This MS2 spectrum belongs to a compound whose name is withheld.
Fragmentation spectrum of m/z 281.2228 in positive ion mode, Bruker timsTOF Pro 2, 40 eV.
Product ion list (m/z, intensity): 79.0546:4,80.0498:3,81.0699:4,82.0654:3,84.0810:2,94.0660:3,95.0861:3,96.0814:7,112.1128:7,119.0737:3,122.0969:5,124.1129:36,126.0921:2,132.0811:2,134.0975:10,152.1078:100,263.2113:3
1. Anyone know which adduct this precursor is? [M+H]+
2. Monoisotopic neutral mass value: 280.2151
3. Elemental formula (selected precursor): C16H29N2O2+
4. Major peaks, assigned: 152.1078 C9H14NO+; 134.0975 C9H12N+; 124.1129 C8H14N+
5. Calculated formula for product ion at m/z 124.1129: C8H14N+
6. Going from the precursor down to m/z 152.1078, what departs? C7H15NO
7. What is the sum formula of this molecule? C16H28N2O2
8. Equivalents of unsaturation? 4
9. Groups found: amide, alcohol, tertiary amine, piperidine
10. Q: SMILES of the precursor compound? CN(CC1(O)CCCC1)C(=O)C1CCN(C2CC2)CC1
